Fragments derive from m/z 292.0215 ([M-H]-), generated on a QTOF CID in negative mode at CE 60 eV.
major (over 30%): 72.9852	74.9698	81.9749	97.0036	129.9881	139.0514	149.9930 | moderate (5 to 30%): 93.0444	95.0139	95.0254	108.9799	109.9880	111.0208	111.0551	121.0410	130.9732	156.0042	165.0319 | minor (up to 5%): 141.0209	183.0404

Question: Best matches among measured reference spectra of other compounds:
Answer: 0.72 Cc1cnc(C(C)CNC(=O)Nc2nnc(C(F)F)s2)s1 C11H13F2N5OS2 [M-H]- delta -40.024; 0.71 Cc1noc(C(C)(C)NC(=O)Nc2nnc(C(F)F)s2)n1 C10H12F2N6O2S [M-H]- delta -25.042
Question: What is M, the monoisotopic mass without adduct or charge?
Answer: 293.0282
Question: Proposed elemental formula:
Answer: C9H9F2N3O4S
Question: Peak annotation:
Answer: 156.0042 C5H3FN3S-, 149.9930 C3H2F2N3S-, 141.0209 C6H5O4-, 129.9881 C3HFN3S-, 95.0139 C5H3O2-
Question: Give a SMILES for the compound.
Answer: O=C(O)C1CCC(C(=O)Nc2nnc(C(F)F)s2)O1
